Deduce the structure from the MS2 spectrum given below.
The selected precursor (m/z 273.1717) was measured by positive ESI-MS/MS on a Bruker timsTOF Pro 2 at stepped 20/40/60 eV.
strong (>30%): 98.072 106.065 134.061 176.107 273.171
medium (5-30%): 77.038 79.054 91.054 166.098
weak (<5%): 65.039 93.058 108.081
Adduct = [M+H]+
Formula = C15H20N4O
Smiles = n1c(C)nc(C)n1C(C)CC(=O)Nc1ccc(C)cc1
Name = 3-(3,5-dimethyl-1H-1,2,4-triazol-1-yl)-N-(4-methylphenyl)butanamide
